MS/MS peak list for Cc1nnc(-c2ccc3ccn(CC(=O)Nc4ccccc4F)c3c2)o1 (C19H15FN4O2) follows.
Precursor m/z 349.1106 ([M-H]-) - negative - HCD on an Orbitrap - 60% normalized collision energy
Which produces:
productMz:118.0291; intensity:100; ion:C7H4NO-
productMz:141.0451; intensity:21; ion:C9H5N2-
productMz:153.0450; intensity:17; ion:C10H5N2-
productMz:210.0664; intensity:10; ion:C12H8N3O-
productMz:155.0608; intensity:9; ion:C10H7N2-
productMz:110.0405; intensity:8; ion:C6H5FN-
productMz:272.0817; intensity:8
productMz:181.0397; intensity:7; ion:C11H5N2O-
productMz:41.9980; intensity:7; ion:CNO-
productMz:90.0343; intensity:6; ion:C6H4N-
productMz:198.0664; intensity:5; ion:C11H8N3O-
productMz:155.0482; intensity:3; ion:C9H5N3-
productMz:168.0558; intensity:2; ion:C10H6N3-
